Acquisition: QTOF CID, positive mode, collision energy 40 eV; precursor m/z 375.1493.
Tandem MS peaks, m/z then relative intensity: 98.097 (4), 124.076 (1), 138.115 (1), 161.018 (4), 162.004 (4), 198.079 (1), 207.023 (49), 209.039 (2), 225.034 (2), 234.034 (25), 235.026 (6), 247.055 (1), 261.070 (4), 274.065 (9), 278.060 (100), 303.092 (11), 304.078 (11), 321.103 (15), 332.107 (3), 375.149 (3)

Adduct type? [M+H]+. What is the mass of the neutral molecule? 374.1413. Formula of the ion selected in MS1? C18H23N4O3S+. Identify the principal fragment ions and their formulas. 321.103 C14H17N4O3S+, 304.078 C14H14N3O3S+, 303.092 C14H15N4O2S+, 278.060 C12H12N3O3S+, 274.065 C13H12N3O2S+. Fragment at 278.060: C12H12N3O3S+. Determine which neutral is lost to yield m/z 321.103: C4H6. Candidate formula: C18H22N4O3S. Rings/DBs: 10. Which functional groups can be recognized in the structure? amide, tertiary amine, sulfonamide, benzene ring, pyridine, piperazine. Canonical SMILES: NS(=O)(=O)c1cccc2c(C(=O)N3CCN(CC4CC4)CC3)nccc12.
